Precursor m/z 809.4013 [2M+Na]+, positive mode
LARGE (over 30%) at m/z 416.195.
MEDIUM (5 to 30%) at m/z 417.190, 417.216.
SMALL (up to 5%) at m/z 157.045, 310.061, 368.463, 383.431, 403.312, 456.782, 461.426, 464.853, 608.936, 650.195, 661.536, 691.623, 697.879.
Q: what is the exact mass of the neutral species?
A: 393.2052
Q: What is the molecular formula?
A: C23H27N3O3
Q: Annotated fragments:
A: 416.195 C23H27N3NaO3+
Q: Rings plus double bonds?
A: 12
Q: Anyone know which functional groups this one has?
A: amide; aniline nitrogen; benzene ring
Q: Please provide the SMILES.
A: CCC1CN(CC(=O)NCc2cccc(C(=O)NC3CC3)c2)c2ccccc2O1
Q: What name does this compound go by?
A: N-cyclopropyl-3-{[2-(2-ethyl-3,4-dihydro-2H-1,4-benzoxazin-4-yl)acetamido]methyl}benzamide
Q: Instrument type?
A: Bruker timsTOF Pro 2
Q: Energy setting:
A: 20 eV
Q: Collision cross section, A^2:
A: 284.9
